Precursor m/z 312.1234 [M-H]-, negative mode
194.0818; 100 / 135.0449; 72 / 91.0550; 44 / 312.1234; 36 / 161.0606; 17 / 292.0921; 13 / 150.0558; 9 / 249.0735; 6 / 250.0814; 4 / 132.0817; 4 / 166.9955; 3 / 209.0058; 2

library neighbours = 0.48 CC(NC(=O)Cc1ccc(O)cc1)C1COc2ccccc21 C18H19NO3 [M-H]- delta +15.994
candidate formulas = C10H23N3O6S (-0.3 ppm), C13H20ClN5O2 (+0.4 ppm), C12H20N5O3P (+1.0 ppm), C16H21F2NOS (-1.6 ppm), C18H19NO4 (-2.3 ppm); 19 CHNOPSFCl formulas within 5 ppm
formula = C18H19NO4
smiles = O=C(O)C(Cc1ccccc1)CN(O)C(=O)Cc1ccccc1
name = CPA inhibitor
instrument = Orbitrap ID-X
collision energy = NCE 15%
